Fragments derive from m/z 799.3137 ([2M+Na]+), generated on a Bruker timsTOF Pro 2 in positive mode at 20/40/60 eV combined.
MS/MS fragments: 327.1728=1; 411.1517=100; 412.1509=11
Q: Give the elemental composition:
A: C19H19F3N6
